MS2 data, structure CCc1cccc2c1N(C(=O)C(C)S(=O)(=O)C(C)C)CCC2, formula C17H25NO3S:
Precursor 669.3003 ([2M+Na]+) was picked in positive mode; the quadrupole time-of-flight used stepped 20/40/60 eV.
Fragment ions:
Dominant (over 30%): 346.145 [C17H25NNaO3S+]
Intermediate (5 to 30%): 210.090 [C12H13NNaO+]
Minor (up to 5%): 184.111 [C11H15NNa+] 240.136 [C14H19NNaO+]
